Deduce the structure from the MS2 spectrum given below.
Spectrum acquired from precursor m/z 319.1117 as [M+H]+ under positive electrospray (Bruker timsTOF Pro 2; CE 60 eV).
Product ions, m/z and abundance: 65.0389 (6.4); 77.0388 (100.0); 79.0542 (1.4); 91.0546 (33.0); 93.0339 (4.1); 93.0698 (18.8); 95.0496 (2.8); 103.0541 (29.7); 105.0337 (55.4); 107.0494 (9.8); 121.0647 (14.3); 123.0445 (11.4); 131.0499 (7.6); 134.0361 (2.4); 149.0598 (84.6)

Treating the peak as [M+H]+ leaves a neutral of 319.1117 - 1.0073 = 318.1044 Da.
64 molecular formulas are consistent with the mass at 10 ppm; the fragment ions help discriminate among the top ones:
C9H18N8OS2 -0.2 ppm, 100%
C16H18N2O3S +1.9 ppm, 100%
C11H13F3N6O2 -2.5 ppm, 100%
C21H15FO2 -3.7 ppm, 100%
Both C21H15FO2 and C16H18N2O3S rationalize the MS/MS pattern to the same extent, and the correct formula is C16H18N2O3S (+1.9 ppm, RDBE 9).
Assign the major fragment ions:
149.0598 C9H9O2+, loss of C7H10N2OS
105.0337 C7H5O+, loss of C9H14N2O2S
103.0541 C8H7+, loss of C8H12N2O3S
91.0546 C7H7+, loss of C9H12N2O3S; benzyl/tropylium
77.0388 C6H5+, loss of C10H14N2O3S; phenyl
Fragment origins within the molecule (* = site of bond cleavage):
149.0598 *Cc1cccc2c1OCCO2
We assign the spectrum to 4-[(2,3-dihydro-1,4-benzodioxin-5-yl)methyl]-2-(1,3-thiazol-2-yl)morpholine, formula C16H18N2O3S, SMILES c1cc(CN2CCOC(c3nccs3)C2)c2c(c1)OCCO2.
